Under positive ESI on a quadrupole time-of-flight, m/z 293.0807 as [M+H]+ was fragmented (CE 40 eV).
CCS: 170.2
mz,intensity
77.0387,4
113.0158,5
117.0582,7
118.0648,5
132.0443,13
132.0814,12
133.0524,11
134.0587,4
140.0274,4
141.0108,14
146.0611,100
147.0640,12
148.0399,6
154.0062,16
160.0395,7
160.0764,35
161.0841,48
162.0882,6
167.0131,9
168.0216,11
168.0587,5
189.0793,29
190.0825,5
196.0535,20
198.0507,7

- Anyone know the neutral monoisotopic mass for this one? 292.0727
- Formulas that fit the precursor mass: C10H13F5O4 (+0.1 ppm), C10H16N2O6S (+1.8 ppm), C13H13ClN4O2 (+2.5 ppm), C11H14F6S (+4.7 ppm); 57 CHNOPSFCl formulas within 10 ppm
- Which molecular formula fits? C13H13ClN4O2
- Inferred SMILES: O1c2c(Cl)cccc2N(C(=O)Cn2ccnn2)CC1C
